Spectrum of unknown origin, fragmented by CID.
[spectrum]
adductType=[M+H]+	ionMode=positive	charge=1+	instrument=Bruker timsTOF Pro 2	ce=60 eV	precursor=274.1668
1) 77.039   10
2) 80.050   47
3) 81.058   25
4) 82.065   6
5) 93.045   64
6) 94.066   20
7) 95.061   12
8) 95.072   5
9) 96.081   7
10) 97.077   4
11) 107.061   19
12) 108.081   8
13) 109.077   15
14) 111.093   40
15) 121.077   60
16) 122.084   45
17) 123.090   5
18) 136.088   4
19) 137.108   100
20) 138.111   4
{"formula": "C14H19N5O", "name": "5-methyl-N-[1-(1,3,5-trimethyl-1H-pyrazol-4-yl)ethyl]pyrazine-2-carboxamide", "smiles": "Cc1cnc(C(=O)NC(C)c2c(C)nn(C)c2C)cn1"}
